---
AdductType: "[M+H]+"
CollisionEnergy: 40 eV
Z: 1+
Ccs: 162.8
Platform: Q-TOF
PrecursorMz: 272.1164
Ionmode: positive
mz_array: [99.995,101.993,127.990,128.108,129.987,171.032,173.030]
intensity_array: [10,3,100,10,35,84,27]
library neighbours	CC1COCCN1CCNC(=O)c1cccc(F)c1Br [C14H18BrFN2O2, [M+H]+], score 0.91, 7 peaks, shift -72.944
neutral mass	271.1088
candidate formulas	C12H18ClN3O2 (+1.4 ppm), C7H19Cl2N7 (+4.5 ppm), C8H16F3N5S (+4.7 ppm); 20 CHNOPSFCl formulas within 10 ppm
formula	C12H18ClN3O2
precursor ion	C12H19ClN3O2+
smiles	CC1COCCN1CCNC(=O)c1cc(Cl)c[nH]1
name	4-chloro-N-[2-(3-methylmorpholin-4-yl)ethyl]-1H-pyrrole-2-carboxamide
